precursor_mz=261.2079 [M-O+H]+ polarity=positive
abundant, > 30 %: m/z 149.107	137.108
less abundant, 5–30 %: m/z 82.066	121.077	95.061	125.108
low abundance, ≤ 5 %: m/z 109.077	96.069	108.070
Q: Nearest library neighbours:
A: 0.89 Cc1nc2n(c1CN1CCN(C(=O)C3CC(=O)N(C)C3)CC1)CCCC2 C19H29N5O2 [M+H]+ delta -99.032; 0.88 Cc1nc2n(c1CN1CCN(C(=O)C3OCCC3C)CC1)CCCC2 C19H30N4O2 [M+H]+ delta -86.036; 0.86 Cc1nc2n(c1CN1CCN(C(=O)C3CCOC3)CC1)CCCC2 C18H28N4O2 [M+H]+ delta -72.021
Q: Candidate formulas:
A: C15H24N4O (+1.9 ppm), C15H32S2 (+3.6 ppm), C14H28O5 (+6.7 ppm); 7 CHNOPSFCl formulas within 10 ppm
Q: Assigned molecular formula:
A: C15H24N4O
Q: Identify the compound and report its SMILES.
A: CC1CN(c2ccc(C(=O)N(C)C)cn2)CC(C)N1C
Q: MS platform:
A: Bruker timsTOF Pro 2
Q: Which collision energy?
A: 40 eV
Q: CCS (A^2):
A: 118.1
